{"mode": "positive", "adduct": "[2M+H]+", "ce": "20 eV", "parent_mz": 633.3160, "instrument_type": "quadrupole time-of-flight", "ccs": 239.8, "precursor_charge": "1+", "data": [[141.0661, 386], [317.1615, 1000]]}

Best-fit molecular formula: C16H20N4O3. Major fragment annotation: 317.1615 C16H21N4O3+; 141.0661 C6H9N2O2+. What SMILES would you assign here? CN1CCc2ccc(NC(=O)CN3CCCNC3=O)cc2C1=O. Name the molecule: N-(2-methyl-1-oxo-1,2,3,4-tetrahydroisoquinolin-7-yl)-2-(2-oxo-1,3-diazinan-1-yl)acetamide.
